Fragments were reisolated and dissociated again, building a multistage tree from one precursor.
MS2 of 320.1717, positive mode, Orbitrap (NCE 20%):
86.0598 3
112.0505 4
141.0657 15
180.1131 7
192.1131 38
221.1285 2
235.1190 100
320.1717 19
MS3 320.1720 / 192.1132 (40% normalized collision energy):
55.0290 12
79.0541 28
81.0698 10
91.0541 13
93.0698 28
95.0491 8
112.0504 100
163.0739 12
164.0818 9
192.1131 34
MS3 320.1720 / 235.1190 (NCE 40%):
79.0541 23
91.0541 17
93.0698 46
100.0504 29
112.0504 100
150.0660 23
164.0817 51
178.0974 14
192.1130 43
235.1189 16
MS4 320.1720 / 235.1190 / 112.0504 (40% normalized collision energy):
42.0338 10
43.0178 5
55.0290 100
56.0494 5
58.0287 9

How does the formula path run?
C15H22N5O3+, minus C5H8N2O2 gives C10H14N3O+
C15H22N5O3+, minus C4H7NO gives C11H15N4O2+, minus C7H9NO gives C4H6N3O+
Adduct	[M+H]+
Formula	C15H21N5O3
Smiles	Cn1c(C2C(C3CC3)CCN2C(=O)N2CCCC2=O)n[nH]c1=O
